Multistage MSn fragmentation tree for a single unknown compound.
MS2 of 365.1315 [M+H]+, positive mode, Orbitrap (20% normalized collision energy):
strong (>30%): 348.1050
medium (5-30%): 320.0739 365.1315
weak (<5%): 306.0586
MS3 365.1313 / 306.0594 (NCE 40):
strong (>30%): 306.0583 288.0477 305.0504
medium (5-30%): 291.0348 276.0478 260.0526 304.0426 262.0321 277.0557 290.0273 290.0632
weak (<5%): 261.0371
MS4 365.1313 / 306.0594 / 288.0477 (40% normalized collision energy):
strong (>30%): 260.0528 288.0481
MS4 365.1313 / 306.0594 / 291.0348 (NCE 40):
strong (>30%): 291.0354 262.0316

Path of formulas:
C21H21N2O2S+, minus C3H9N gives C18H12NO2S+, minus H2O gives C18H10NOS+
C21H21N2O2S+, minus C3H9N gives C18H12NO2S+, minus CH3 gives C17H9NO2S+
1. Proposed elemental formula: C21H20N2O2S
2. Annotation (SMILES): NCC(C)c1ccc(-c2c(O)cc(C)c3[nH]c(=O)c4sccc4c23)cc1
